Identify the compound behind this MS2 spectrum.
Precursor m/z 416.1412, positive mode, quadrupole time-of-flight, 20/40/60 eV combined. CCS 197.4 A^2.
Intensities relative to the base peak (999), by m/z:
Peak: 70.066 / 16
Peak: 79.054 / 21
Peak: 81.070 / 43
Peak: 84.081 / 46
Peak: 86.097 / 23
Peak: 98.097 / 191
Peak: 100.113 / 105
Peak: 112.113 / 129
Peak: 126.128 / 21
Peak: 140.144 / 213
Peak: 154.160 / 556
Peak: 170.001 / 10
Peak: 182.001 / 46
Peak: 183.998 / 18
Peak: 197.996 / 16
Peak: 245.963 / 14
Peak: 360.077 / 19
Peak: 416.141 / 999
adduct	[M+H]+
formula	C18H26ClN3O4S
smiles	CCCCN1CCCCC1CNS(=O)(=O)c1cc2c(cc1Cl)NC(=O)CO2
name	N-[(1-butylpiperidin-2-yl)methyl]-6-chloro-3-oxo-3,4-dihydro-2H-1,4-benzoxazine-7-sulfonamide
